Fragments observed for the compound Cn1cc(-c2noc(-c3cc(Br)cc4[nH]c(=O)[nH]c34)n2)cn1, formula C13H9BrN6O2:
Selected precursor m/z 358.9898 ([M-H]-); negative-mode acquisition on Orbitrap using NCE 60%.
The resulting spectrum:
over 30%: 78.9183. 5 to 30%: 299.9520; 273.9490; 129.0090; 41.9981. up to 5%: 208.9351; 116.0249; 106.0404.
